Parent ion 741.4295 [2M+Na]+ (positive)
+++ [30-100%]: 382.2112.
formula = C20H29N3O3
instrument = Bruker timsTOF Pro 2
collision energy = 20 eV
ccs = 270.3
